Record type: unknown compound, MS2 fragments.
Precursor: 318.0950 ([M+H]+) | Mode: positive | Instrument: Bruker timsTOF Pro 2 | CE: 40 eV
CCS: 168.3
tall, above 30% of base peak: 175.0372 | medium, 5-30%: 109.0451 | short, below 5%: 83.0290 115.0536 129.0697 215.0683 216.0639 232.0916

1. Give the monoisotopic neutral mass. 317.0875
2. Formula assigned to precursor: C14H15F3NO4+
3. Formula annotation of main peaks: 175.0372 C8H6F3O+
4. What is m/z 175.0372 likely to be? C8H6F3O+
5. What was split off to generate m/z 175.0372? C6H9NO3
6. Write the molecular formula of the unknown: C14H14F3NO4
7. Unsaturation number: 7
8. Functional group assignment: carboxylic acid; amide; benzene ring; trifluoromethyl
9. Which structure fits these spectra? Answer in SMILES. O(c1cccc(CN(C)C(=O)C2CC2C(=O)O)c1)C(F)(F)F
